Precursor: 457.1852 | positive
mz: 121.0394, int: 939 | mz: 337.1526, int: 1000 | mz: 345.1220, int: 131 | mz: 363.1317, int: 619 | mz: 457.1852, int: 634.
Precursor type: [M+H]+
Which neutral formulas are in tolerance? C26H27ClF2N2O (-0.2 ppm), C24H23F3N4O2 (+1.3 ppm), C19H37O6PS2 (+2.2 ppm), C13H32Cl2F2N8OS (+3.1 ppm), C18H34ClFN4O2S2 (-3.6 ppm); 118 CHNOPSFCl formulas within 5 ppm
So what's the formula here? C24H23F3N4O2
Annotate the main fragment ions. 363.1317 C19H18F3N2O2+; 337.1526 C18H20F3N2O+; 121.0394 C6H5N2O+
For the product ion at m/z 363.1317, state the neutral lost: C5H6N2
Structure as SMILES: O=C(Nc1cccnc1)N1CCC(Cc2cccc(Oc3ccc(C(F)(F)F)cn3)c2)CC1
Instrument: Orbitrap ID-X
CE: NCE 20%
